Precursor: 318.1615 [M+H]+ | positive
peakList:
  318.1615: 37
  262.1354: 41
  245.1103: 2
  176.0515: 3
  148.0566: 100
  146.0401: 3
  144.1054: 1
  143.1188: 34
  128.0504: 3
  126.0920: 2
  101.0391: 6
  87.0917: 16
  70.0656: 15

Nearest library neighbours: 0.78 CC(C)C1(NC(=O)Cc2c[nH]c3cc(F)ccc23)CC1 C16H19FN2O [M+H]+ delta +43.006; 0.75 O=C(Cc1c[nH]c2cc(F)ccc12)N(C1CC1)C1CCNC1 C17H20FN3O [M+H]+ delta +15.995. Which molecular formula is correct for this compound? C17H20FN3O2. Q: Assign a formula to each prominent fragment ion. 262.1354 C14H17FN3O+; 148.0566 C9H7FN+; 143.1188 C7H15N2O+; 101.0391 C8H5+; 87.0917 C4H11N2+; 70.0656 C4H8N+. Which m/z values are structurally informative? 70.0656 = pyrrolinium (proline/pyrrolidine immonium). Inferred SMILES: CCC(=O)N1CCC(NC(=O)Cc2c[nH]c3ccc(F)cc23)C1. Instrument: Bruker timsTOF Pro 2. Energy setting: stepped 20/40/60 eV. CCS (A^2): 169.6.
